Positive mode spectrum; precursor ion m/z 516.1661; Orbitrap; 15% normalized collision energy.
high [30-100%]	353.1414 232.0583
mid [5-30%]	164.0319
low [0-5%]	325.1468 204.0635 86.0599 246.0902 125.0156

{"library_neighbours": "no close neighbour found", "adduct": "[M+H]+", "candidate_formulas": "C27H25ClF3N3O2 (+0.2 ppm), C20H27FN5O8P (+1.4 ppm), C29H25NO8 (+1.6 ppm); 208 CHNOPSFCl formulas within 5 ppm", "formula": "C27H25ClF3N3O2", "rdbe": "15", "smiles": "c1(C(F)(F)F)ccc(OC(C)(C)C(=O)NC(C)C(Cc2ccc(Cl)cc2)c2cccc(C#N)c2)nc1"}
